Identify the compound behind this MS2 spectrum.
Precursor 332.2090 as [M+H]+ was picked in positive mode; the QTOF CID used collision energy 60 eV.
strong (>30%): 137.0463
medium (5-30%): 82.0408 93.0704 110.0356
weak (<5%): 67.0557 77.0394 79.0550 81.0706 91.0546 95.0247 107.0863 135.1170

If [M+H]+ is correct, the neutral compound is 332.2090 - 1.0073 = 331.2017 Da.
Note: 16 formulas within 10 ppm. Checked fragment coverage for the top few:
C15H30N3O3P -2.3 ppm, 100%
C17H25N5O2 +2.7 ppm, 100%
C12H26ClN9 +5.3 ppm, 100%
C16H29NO6 +6.8 ppm, 95%
C12H23F2N9 -8.2 ppm, 95%
NOTE: C17H25N5O2 and C12H26ClN9 tie on coverage -> reporting C17H25N5O2 (+2.7 ppm, RDBE 8)
Assign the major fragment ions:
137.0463 C5H5N4O+, loss of C12H21NO
93.0704 C7H9+, loss of C10H17N5O2
79.0550 C6H7+, loss of C11H19N5O2
77.0394 C6H5+, loss of C11H21N5O2
Structure: CC(NC(=O)CCCC1CCCCC1)c1nnc2c(=O)[nH]ccn12 (C17H25N5O2).
